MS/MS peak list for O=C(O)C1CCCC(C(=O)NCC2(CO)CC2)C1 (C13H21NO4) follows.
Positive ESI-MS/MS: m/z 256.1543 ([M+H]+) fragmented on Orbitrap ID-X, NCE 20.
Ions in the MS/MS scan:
238.144/100 <C13H20NO3+>
220.133/47 <C13H18NO2+>
84.081/44 <C5H10N+>
154.086/23 <C8H12NO2+>
155.070/15 <C8H11O3+>
256.154/12 <C13H22NO4+>
127.075/9 <C7H11O2+>
81.070/6 <C6H9+>
67.054/5 <C5H7+>
102.091/4 <C5H12NO+>
192.138/3 <C12H18NO+>
109.065/2 <C7H9O+>
